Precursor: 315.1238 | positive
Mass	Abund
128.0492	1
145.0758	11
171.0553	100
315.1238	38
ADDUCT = [M+H]+
NEUTRAL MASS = 314.1168
CANDIDATE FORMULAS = C19H14N4O (-0.8 ppm), C10H20ClFN4O4 (+2.6 ppm), C16H23FOS2 (-2.9 ppm), C14H14F4N4 (+3.4 ppm); 25 CHNOPSFCl formulas within 5 ppm
FORMULA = C19H14N4O
CLASS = Organoheterocyclic compounds / Quinolines and derivatives
SMILES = O=C(Nc1ccc2ncccc2c1)Nc1ccc2ncccc2c1
NAME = 1,3-Di-6-quinolylurea
INSTRUMENT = Orbitrap ID-X
COLLISION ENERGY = stepped or merged NCE 20/30/60
